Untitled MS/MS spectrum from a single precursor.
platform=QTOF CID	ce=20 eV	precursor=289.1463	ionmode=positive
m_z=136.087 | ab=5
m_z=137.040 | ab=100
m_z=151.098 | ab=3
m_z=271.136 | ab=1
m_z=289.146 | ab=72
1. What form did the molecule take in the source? [M+H]+
2. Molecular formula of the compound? C15H17FN4O
3. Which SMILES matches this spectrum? Cc1ccc(C(=O)N2CCCCC2c2nnc[nH]2)c(F)c1
4. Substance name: 1-(2-fluoro-4-methylbenzoyl)-2-(4H-1,2,4-triazol-3-yl)piperidine
